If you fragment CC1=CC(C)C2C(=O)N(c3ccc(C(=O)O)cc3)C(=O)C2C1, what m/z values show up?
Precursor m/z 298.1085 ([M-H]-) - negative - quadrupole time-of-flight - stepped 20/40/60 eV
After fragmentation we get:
big peaks: 298.1089; 254.1191; 178.0876. mid-size peaks: 96.0094.
CCS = 181.6
